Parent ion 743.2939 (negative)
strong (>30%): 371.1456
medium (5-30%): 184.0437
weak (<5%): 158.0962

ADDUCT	[2M-H]-
NEUTRAL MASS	372.1508
FORMULA	C20H24N2O3S
PRECURSOR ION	C40H47N4O6S2-
SMILES	Cc1cc(S(N)(=O)=O)cc(C(=O)NC2CC(C)(C)c3ccccc32)c1C
INSTRUMENT	Bruker timsTOF Pro 2
COLLISION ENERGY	20/40/60 eV combined
CCS	262.8
